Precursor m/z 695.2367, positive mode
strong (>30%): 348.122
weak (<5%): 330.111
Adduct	[2M+H]+
Formula	C16H17F4NO3
Fragments	348.122 C16H18F4NO3+
Smiles	O=C(O)CC1CCCN(C(=O)c2ccc(F)cc2C(F)(F)F)CC1
Instrument	Bruker timsTOF Pro 2
Collision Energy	20 eV
Ccs	231.8
